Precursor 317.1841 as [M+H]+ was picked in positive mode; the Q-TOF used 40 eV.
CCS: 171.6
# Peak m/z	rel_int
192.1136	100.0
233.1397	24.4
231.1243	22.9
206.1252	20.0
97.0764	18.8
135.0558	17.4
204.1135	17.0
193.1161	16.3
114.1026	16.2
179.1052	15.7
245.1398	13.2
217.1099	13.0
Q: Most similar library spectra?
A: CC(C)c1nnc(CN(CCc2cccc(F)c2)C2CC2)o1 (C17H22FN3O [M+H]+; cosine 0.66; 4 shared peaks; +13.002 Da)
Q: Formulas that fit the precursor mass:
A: C14H20N8O (+2.6 ppm), C10H25FN4O6 (+3.2 ppm), C13H25ClN6O (-3.2 ppm), C16H26F2N2S (-5.2 ppm); 25 CHNOPSFCl formulas within 10 ppm
Q: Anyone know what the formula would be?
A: C14H20N8O
Q: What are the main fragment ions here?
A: 217.1099 C11H13N4O+; 135.0558 C7H7N2O+
Q: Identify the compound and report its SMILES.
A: Cn1nnnc1N1CCC(c2cc(O)nc(N3CCCC3)n2)C1
